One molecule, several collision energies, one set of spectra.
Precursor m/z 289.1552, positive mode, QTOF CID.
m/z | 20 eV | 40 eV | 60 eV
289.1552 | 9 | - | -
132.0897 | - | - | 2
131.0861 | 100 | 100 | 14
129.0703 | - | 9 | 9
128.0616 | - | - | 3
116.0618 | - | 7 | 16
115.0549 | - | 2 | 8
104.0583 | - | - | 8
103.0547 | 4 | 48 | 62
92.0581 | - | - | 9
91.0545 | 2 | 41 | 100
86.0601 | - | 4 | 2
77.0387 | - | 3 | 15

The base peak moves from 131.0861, C10H11+, at the lowest energy to 91.0545, C7H7+, at the highest.
{"adduct": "[M+H]+", "fragments": "131.0861 C10H11+; 116.0618 C9H8+; 103.0547 C8H7+; 91.0545 C7H7+; 77.0387 C6H5+", "formula": "C16H20N2O3", "smiles": "NC(=O)C1CN(C(=O)C2(c3ccccc3)CCC2)CCO1"}
